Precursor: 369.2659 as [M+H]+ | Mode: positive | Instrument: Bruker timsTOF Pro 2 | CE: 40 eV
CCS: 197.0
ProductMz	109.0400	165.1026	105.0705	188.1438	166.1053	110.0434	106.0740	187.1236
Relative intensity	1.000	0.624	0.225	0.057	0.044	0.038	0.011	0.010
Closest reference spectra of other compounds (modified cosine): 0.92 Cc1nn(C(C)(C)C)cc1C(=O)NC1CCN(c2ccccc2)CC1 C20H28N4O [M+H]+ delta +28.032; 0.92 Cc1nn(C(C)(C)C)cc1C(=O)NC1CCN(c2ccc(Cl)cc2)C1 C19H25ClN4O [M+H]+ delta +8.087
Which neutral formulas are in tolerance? C22H32N4O (+2.7 ppm), C19H38F2O2S (+7.0 ppm), C16H37ClN4O3 (+8.7 ppm); 22 CHNOPSFCl formulas within 10 ppm
From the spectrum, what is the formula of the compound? C22H32N4O
Which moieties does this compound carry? amide, tertiary amine, benzene ring, piperidine, pyrazole
SMILES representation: CCC(C)n1ncc(C(=O)NC2CCN(Cc3cccc(C)c3)CC2)c1C
